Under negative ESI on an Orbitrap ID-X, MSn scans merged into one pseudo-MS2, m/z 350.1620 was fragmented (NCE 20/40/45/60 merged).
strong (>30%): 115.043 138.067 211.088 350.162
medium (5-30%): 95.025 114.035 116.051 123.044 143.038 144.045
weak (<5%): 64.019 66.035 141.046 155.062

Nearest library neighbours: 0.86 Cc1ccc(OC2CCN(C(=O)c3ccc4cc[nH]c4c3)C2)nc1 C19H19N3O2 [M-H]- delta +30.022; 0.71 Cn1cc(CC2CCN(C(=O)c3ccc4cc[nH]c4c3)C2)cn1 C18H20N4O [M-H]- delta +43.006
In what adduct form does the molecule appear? [M-H]-
Determine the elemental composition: C19H21N5O2
Parent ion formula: C19H20N5O2-
Assign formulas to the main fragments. 211.088 C13H11N2O-; 138.067 C6H8N3O-; 123.044 C5H5N3O-; 115.043 C8H5N-; 114.035 C8H4N-
Candidate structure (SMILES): N(C)(C)c1cncc(OC2CCN(C(=O)c3ccc4[nH]ccc4c3)C2)n1
